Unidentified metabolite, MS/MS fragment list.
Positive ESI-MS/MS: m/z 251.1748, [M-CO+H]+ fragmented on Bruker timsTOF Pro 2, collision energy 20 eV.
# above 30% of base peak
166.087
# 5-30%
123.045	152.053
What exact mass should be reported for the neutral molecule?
278.1630
What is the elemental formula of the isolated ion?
C14H23N2O2+
Which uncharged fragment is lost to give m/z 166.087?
C5H11N
What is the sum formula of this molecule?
C15H22N2O3
Does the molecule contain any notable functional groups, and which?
amide, lactam, piperazine, furan
Connectivity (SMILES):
CCc1occc1C(=O)N1CCNC(=O)C1CC(C)C
